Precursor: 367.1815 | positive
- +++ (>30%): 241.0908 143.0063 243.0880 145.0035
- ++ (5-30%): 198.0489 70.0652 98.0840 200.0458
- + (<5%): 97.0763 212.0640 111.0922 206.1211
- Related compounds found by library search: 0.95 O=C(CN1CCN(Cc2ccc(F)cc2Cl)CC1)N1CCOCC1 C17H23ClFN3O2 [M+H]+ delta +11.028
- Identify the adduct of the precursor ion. [M+H]+
- Anyone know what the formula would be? C17H24ClFN6
- Which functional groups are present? tertiary amine, benzene ring, piperazine, aryl fluoride, aryl chloride
- Compound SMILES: CC(C)(C)n1nnnc1CN1CCN(Cc2ccc(F)cc2Cl)CC1
- Instrument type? Bruker timsTOF Pro 2
- Energy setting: 40 eV
- CCS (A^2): 183.5
